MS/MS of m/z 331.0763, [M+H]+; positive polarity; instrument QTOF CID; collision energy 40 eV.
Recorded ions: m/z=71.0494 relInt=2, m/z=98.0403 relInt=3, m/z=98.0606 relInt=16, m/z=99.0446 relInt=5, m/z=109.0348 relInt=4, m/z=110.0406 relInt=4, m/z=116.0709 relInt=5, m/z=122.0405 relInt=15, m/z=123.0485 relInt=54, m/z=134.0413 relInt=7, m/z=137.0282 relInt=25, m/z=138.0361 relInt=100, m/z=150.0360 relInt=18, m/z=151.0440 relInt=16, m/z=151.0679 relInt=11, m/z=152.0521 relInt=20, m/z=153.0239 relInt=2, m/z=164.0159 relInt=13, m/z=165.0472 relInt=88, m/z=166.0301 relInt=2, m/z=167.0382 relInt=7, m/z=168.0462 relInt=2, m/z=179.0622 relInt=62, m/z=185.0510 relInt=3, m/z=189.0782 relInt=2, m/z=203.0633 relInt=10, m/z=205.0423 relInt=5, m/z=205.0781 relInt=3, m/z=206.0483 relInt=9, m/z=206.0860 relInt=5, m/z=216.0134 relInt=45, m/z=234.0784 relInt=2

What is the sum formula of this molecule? C13H15FN2O5S
Annotated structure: c1c(F)ccc(NS(C)(=O)=O)c1C(=O)NC1CC(C(=O)O)C1
